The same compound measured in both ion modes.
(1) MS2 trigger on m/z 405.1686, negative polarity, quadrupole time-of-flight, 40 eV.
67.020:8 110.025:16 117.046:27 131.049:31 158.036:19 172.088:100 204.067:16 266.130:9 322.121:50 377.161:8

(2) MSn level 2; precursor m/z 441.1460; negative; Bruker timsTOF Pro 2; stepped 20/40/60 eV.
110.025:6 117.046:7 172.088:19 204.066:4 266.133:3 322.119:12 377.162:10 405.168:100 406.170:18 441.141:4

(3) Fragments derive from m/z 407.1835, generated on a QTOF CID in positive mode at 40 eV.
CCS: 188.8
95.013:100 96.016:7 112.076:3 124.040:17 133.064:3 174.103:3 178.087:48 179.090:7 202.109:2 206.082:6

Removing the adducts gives 406.1759 from 405.1686 as [M-H]-, 406.1766 from 441.1460 as [M+Cl]-, 406.1762 from 407.1835 as [M+H]+.
formula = C21H22N6O3
fragments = from the [M+Cl]- precursor, 405.168 C21H21N6O3-, 117.046 C7H5N2-, 110.025 C5H4NO2-
name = N-[3-(1-cyclopropyl-1H-1,2,3,4-tetrazol-5-yl)phenyl]-1-(furan-2-carbonyl)piperidine-4-carboxamide
smiles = O=C(Nc1cccc(-c2nnnn2C2CC2)c1)C1CCN(C(=O)c2ccco2)CC1
